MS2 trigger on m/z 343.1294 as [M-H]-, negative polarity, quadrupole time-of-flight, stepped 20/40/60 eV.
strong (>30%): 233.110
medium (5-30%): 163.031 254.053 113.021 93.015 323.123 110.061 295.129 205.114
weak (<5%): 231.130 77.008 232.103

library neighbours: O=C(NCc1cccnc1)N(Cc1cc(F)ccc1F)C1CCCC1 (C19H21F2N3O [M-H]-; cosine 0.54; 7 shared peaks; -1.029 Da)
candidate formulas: C16H22F2N2O2S (-1.0 ppm), C11H17FN8O4 (+2.9 ppm), C18H23ClF2O2 (+3.5 ppm); 69 CHNOPSFCl formulas within 10 ppm
formula: C16H22F2N2O2S
fragments: 254.053 C11H11FN2O2S-; 233.110 C13H14FN2O-; 163.031 C8H4FN2O-
groups: urea; benzene ring; aryl fluoride
smiles: CS(=O)CCNC(=O)N(Cc1cc(F)ccc1F)C1CCCC1
name: 1-cyclopentyl-1-[(2,5-difluorophenyl)methyl]-3-(2-methanesulfinylethyl)urea
